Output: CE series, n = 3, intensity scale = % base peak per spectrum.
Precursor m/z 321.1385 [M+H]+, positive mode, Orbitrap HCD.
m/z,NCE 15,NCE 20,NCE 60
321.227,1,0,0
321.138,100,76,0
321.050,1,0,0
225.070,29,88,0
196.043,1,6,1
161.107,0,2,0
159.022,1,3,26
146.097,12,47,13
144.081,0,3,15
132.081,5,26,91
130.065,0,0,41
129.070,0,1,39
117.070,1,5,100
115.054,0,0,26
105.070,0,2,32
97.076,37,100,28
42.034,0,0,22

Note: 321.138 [C15H21N4O2S+] is the top peak at low CE, replaced by 117.070 [C9H9+] once the energy is high.
{"fragments": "225.070 C10H13N2O2S+; 159.022 C5H7N2O2S+; 146.097 C10H12N+; 144.081 C10H10N+; 132.081 C9H10N+; 130.065 C9H8N+; 129.070 C10H9+; 117.070 C9H9+", "formula": "C15H20N4O2S", "smiles": "Cc1nn(C)cc1S(=O)(=O)NCC1Cc2ccccc2CN1"}
